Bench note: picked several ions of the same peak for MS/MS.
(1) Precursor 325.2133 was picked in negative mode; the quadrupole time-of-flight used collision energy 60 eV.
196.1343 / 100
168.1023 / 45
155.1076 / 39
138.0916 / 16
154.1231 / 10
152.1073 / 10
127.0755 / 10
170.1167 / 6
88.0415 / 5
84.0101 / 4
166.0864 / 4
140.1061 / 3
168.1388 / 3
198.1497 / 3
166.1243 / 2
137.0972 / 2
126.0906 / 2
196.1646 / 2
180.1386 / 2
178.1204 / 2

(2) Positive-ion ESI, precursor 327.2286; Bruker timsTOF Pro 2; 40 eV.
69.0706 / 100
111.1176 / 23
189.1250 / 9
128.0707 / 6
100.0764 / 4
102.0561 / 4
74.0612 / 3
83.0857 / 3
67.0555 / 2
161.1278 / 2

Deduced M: 326.2206 from 325.2133 as [M-H]-; 326.2213 from 327.2286 as [M+H]+.
1. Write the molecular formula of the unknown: C17H30N2O4
2. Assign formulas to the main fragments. from the [M+H]+ precursor, 189.1250 C8H17N2O3+; 128.0707 C6H10NO2+; 111.1176 C8H15+; 100.0764 C5H10NO+; 69.0706 C5H9+
3. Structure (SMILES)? CC(C)CC1(C(=O)N2CCOC(CN(C)CC(=O)O)C2)CCC1
